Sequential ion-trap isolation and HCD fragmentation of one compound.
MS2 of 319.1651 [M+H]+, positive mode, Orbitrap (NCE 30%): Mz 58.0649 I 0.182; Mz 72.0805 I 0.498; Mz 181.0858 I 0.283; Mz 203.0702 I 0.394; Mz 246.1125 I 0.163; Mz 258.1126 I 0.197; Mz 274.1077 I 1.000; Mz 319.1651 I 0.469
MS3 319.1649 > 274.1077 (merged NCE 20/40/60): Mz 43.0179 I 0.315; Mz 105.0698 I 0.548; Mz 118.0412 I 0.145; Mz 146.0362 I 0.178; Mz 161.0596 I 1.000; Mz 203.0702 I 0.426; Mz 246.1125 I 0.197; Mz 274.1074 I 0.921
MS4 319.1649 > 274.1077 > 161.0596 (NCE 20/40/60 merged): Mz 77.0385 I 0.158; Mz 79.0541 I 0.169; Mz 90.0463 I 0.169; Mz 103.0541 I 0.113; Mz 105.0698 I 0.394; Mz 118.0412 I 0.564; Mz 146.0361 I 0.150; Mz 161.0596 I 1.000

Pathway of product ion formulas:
C17H23N2O4+ -(C2H7N)-> C15H16NO4+ -(C5H7NO2)-> C10H9O2+
Candidate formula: C17H22N2O4. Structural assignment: COc1ccccc1C1C(C(C)=O)=C(O)C(=O)N1CCN(C)C.
